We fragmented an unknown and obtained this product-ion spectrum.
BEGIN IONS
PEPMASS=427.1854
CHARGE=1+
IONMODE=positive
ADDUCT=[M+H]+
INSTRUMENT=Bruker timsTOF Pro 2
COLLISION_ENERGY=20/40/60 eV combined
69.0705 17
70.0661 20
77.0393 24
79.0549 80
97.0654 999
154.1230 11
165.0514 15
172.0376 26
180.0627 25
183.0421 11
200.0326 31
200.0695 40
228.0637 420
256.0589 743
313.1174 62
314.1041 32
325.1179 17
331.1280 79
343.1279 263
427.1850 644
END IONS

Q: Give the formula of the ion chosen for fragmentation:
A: C21H26F3N2O4+
Q: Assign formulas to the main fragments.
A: 343.1279 C16H18F3N2O3+; 331.1280 C15H18F3N2O3+; 313.1174 C17H17N2O4+; 256.0589 C12H9F3NO2+; 228.0637 C11H9F3NO+; 200.0695 C12H10NO2+; 200.0326 C9H5F3NO+; 97.0654 C6H9O+
Q: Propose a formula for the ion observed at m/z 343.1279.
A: C16H18F3N2O3+
Q: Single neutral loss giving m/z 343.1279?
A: C5H8O
Q: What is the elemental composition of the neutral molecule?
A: C21H25F3N2O4
Q: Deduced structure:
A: CC1CN(C(=O)c2cc(N3CCCC3=O)cc(C(F)(F)F)c2)CC2(CCCOC2)O1
Q: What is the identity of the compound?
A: 1-(3-{2-methyl-1,8-dioxa-4-azaspiro[5.5]undecane-4-carbonyl}-5-(trifluoromethyl)phenyl)pyrrolidin-2-one
